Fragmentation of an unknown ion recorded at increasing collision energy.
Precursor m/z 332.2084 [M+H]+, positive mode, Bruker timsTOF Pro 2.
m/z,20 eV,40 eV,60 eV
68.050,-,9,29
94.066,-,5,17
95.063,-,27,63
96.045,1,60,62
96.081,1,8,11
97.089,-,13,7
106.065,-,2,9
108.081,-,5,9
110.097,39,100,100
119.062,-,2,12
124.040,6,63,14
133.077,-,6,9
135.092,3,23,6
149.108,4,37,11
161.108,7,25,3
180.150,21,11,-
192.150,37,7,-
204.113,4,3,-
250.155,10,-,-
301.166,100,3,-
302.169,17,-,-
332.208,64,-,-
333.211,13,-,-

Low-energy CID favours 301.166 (C16H21N4O2+), whereas high-energy CID favours 110.097 (C7H12N+).
formula	C17H25N5O2
smiles	Cc1nc(C)c(C(=O)NCC2CCCN(C)C2c2ccnn2C)o1
name	2,4-dimethyl-N-{[(2R,3S)-1-methyl-2-(1-methyl-1H-pyrazol-5-yl)piperidin-3-yl]methyl}-1,3-oxazole-5-carboxamide
